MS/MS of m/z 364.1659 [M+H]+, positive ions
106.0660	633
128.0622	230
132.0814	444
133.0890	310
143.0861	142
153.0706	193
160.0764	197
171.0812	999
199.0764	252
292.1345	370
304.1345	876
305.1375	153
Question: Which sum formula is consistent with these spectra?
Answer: C21H21N3O3
Question: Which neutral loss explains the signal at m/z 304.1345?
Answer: CH4N2O
Question: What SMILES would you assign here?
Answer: CC(Oc1cccc2ccccc12)C(=O)Nc1ccc(CNC(N)=O)cc1
Question: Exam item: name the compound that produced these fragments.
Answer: N-{4-[(carbamoylamino)methyl]phenyl}-2-(naphthalen-1-yloxy)propanamide
Question: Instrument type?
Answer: Bruker timsTOF Pro 2
Question: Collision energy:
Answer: 20/40/60 eV combined
Question: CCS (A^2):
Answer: 196.9
